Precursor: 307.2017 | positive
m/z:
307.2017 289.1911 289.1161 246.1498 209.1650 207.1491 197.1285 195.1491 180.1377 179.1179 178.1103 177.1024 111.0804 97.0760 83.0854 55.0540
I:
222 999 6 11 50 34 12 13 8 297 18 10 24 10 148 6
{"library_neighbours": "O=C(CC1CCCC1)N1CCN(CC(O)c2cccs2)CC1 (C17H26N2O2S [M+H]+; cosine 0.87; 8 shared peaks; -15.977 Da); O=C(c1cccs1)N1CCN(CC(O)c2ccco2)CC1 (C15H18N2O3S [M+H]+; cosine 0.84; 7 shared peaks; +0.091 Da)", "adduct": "[M+H]+", "formula": "C17H26N2O3", "fragments": "289.1911 C17H25N2O2+, 209.1650 C12H21N2O+, 207.1491 C12H19N2O+, 179.1179 C10H15N2O+, 83.0854 C6H11+", "neutral_losses": "H2O (water) to 289.1911", "smiles": "O=C(C1CCCCC1)N1CCN(CC(O)c2ccco2)CC1", "instrument": "Orbitrap ID-X", "collision_energy": "20% (normalized)"}
